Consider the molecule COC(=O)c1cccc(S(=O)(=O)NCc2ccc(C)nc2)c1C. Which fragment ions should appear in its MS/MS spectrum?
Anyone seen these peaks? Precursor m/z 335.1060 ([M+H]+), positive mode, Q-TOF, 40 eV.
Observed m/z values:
mz,RelativeIntensity
121.077,100
93.058,67
303.081,63
106.066,44
119.051,22
180.996,11
183.012,10
135.045,7
153.001,6
91.055,5
134.037,4
89.040,4
Ion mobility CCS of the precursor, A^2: 167.0
